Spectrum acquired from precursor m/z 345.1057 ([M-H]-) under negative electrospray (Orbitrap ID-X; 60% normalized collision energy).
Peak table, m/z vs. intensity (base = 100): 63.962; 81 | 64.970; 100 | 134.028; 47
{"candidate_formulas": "C13H22N4O3S2 (-1.0 ppm), C14H15FN8S (+1.5 ppm), C20H20ClFO2 (-1.8 ppm), C13H19F5N2OS (-2.5 ppm); 44 CHNOPSFCl formulas within 5 ppm", "formula": "C13H22N4O3S2", "fragments": "134.028 C4H8NO2S-, 64.970 HO2S-, 63.962 O2S-", "groups": "alcohol; sulfonamide; thioether", "smiles": "CSCC(C)(O)CNc1ccc(S(=O)(=O)NCC2CC2)nn1"}
